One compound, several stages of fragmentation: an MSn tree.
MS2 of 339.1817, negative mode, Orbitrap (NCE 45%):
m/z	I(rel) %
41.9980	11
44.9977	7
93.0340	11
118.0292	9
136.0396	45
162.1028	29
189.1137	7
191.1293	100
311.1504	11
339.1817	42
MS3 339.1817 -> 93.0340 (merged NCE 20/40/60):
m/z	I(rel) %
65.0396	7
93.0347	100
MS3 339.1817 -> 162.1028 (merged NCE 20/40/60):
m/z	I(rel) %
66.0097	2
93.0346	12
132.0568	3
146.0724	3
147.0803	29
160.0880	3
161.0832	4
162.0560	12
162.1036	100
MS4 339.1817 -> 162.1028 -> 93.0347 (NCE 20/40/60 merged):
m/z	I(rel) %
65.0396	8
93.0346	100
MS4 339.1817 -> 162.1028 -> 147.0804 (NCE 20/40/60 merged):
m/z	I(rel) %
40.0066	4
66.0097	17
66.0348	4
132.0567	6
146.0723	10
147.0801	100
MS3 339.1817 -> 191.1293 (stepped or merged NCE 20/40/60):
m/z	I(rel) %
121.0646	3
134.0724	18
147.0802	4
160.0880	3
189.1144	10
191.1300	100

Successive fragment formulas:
C19H23N4O2- -(C13H18N4O)-> C6H5O-
C19H23N4O2- -(C10H11NO2)-> C9H12N3- -(CH3)-> C8H9N3-
C19H23N4O2- -(C9H8O2)-> C10H15N4-
Adduct: [M-H]-
Formula: C19H24N4O2
Smiles: n1[nH]c(C2CCN(C(=O)c3ccccc3OCC)CC2)nc1C1CC1
Name: 4-(5-CYCLOPROPYL-4H-1,2,4-TRIAZOL-3-YL)-1-(2-ETHOXYBENZOYL)PIPERIDINE
